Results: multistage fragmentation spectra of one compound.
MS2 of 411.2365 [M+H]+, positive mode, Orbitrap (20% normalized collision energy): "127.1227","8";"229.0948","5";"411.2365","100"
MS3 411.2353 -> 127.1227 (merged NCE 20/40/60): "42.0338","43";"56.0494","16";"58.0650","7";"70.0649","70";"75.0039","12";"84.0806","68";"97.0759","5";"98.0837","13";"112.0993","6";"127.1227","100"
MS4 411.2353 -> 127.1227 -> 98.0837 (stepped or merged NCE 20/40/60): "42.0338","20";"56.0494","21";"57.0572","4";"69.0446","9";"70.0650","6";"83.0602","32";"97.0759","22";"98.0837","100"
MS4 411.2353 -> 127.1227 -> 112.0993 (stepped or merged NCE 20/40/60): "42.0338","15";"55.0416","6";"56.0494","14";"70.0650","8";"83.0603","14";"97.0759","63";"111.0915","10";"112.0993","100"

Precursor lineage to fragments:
C21H30F3N4O+ -(C14H15F3N2O)-> C7H15N2+ -(C2H5)-> C5H10N2+
C21H30F3N4O+ -(C14H15F3N2O)-> C7H15N2+ -(CH3)-> C6H12N2+
formula	C21H29F3N4O
smiles	CCN1CCN(CC#CCOC2CCN(c3cc(C(F)(F)F)ccn3)CC2)CC1
